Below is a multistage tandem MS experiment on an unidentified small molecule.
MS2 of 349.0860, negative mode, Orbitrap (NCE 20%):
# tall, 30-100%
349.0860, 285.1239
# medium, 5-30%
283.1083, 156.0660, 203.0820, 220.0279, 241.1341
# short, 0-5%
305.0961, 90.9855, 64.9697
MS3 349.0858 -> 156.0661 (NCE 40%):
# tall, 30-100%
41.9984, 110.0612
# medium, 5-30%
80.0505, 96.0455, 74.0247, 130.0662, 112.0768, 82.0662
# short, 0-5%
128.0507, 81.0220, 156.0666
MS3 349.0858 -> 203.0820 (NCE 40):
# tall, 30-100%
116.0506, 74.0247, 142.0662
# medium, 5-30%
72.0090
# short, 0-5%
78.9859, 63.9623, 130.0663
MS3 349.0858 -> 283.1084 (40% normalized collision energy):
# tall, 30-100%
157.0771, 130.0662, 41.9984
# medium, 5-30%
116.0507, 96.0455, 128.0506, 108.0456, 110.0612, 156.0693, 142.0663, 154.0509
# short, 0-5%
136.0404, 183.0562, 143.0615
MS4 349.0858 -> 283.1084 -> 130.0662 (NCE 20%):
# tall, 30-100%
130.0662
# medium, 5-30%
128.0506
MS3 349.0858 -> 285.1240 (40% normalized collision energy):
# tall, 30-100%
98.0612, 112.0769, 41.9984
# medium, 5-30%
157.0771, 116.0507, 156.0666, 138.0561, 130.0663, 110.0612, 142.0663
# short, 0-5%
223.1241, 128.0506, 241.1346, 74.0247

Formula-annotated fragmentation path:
C16H17N2O5S- -(C9H7NO2S)-> C7H10NO3-
C16H17N2O5S- -(C5H6O3S)-> C11H11N2O2-
C16H17N2O5S- -(H2O2S)-> C16H15N2O3- -(C7H7NO3)-> C9H8N-
C16H17N2O5S- -(O2S)-> C16H17N2O3-
adduct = [M-H]-
formula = C16H18N2O5S
smiles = O=C(NC(Cc1c[nH]c2ccccc12)C(=O)O)C1CCS(=O)(=O)C1
